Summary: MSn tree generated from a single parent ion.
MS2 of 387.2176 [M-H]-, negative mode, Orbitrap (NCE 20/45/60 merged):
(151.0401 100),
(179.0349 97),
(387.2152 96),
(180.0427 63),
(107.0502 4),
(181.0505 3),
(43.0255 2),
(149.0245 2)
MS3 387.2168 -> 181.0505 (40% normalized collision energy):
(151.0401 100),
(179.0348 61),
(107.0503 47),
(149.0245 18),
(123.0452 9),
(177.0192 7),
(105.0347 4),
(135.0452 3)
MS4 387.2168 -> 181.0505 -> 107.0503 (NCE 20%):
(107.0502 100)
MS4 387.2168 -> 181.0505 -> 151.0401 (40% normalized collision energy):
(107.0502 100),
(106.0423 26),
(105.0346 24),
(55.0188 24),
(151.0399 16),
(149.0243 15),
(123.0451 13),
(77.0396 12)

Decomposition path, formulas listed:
C23H31O5- -(C14H22O)-> C9H9O4- -(C2H2O3)-> C7H7O-
C23H31O5- -(C14H22O)-> C9H9O4- -(CH2O)-> C8H7O3-
1. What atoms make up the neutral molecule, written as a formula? C23H32O5
2. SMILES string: CC1CCC2C(=CCC(O)C2(C)C)C1(C)Cc1c(O)cc(CO)c(C=O)c1O
3. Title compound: Myrothecisin D
